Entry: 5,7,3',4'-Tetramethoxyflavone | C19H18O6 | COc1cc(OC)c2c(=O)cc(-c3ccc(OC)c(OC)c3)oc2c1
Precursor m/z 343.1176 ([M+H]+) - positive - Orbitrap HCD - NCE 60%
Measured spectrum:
* 167.0342 = 0.81
* 255.0657 = 0.12
* 270.0894 = 0.27 [C16H14O4+]
* 282.0896 = 0.15 [C17H14O4+]
* 283.0609 = 0.22 [C16H11O5+]
* 284.0687 = 0.23 [C16H12O5+]
* 285.0765 = 0.25 [C16H13O5+]
* 298.0843 = 0.12 [C17H14O5+]
* 299.0921 = 0.59 [C17H15O5+]
* 312.0636 = 0.33 [C17H12O6+]
* 327.0868 = 1.00 [C18H15O6+]
* 328.0948 = 0.12 [C18H16O6+]
